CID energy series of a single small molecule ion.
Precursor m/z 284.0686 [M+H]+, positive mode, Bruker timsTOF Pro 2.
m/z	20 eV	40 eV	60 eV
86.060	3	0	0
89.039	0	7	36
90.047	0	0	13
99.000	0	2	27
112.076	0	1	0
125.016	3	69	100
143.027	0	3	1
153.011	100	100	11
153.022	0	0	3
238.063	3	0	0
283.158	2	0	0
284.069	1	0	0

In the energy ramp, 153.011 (C8H6ClO+) starts as the base peak and 125.016 (C7H6Cl+) ends as it.
Question: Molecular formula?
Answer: C13H14ClNO4
Question: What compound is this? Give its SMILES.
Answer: Cc1ccc(C(=O)N2CCOCC2C(=O)O)cc1Cl
